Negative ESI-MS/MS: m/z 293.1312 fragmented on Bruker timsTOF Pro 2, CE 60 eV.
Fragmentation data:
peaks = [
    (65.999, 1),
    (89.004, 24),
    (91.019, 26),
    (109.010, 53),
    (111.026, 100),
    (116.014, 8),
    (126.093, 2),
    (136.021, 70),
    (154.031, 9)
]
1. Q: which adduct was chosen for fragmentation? [M-H]-
2. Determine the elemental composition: C15H19FN2O3
3. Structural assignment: O=C(CCNC(=O)c1ccc(F)cc1O)NC1CCCC1
4. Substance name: N-cyclopentyl-3-[(4-fluoro-2-hydroxyphenyl)formamido]propanamide
